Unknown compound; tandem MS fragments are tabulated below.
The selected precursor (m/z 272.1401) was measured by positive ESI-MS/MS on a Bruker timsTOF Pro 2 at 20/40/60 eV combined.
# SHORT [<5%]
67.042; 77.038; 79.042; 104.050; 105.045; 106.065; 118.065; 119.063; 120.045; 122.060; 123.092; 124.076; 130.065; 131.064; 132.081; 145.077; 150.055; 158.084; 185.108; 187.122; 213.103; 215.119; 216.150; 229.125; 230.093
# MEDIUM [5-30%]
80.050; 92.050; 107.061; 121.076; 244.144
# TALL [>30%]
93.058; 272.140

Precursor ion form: [M+H]+. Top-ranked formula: C15H17N3O2. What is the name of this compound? N-methyl-N-[(pyridin-4-yl)methyl]-4,5,6,7-tetrahydro-2,1-benzoxazole-3-carboxamide. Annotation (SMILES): C1CCc2noc(C(=O)N(C)Cc3ccncc3)c2C1.
